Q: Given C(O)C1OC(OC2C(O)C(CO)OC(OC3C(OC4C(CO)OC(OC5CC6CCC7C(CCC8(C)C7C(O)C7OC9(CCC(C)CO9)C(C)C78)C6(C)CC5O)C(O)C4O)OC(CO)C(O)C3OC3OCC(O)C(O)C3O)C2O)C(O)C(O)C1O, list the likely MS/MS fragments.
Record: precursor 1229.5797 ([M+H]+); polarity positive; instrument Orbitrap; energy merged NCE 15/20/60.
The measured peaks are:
5 to 30%: m/z 115.0390; 449.3290; 69.0333; 91.0389; 73.0283; 431.3168; 61.0284; 259.0827; 241.0706; 103.0388
over 30%: m/z 163.0604; 145.0497; 85.0283; 295.1039; 97.0283; 325.1143; 127.0391
